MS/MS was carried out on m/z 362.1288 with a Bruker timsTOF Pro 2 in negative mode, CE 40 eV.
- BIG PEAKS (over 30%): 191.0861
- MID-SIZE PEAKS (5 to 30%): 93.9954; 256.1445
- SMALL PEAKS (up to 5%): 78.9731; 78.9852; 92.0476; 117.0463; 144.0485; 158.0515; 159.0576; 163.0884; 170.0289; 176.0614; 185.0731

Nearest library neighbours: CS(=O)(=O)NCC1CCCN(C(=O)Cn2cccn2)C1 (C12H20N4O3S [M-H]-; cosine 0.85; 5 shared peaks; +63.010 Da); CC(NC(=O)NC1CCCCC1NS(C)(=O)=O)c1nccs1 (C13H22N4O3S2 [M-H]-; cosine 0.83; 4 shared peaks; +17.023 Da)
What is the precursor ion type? [M-H]-
Candidate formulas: C16H21N5O3S (-1.2 ppm), C11H21F4N5O2S (+2.4 ppm), C15H25NO7S (+2.5 ppm); 87 CHNOPSFCl formulas within 10 ppm
Which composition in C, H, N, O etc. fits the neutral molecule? C16H21N5O3S
Structure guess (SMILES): CS(=O)(=O)NCC1CCCN(C(=O)c2cn(-c3ccccc3)nn2)C1
